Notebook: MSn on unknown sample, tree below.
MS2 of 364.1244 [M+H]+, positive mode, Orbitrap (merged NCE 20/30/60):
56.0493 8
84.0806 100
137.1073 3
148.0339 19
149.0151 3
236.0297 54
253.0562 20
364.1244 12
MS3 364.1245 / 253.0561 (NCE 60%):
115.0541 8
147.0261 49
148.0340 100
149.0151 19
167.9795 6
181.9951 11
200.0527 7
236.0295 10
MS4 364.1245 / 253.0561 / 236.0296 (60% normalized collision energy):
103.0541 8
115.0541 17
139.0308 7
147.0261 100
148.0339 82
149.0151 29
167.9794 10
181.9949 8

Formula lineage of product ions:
C18H23ClN3OS+, minus C6H9NO gives C12H14ClN2S+, minus H3N gives C12H11ClNS+
- Candidate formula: C18H22ClN3OS
- Propose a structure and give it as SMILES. Cc1sc(C(C)NC(=O)C2CCCCN2)nc1-c1ccc(Cl)cc1
